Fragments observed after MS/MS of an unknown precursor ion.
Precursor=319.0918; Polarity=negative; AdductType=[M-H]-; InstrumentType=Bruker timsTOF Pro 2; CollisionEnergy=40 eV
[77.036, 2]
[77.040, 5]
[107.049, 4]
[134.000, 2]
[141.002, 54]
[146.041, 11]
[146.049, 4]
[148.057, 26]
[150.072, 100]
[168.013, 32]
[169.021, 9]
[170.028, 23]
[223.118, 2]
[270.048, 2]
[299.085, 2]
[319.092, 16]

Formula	C16H17FN2O2S
Smiles	NS(=O)(=O)c1ccccc1CN1CCCc2cccc(F)c21
